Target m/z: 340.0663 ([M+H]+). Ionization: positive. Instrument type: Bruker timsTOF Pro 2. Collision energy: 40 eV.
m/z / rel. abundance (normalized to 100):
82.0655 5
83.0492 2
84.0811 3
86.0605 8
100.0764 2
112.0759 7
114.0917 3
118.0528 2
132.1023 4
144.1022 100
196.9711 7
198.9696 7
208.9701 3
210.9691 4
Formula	C14H18BrN3O2
Smiles	COC1CC(CO)N(Cc2nc3cc(Br)ccc3[nH]2)C1
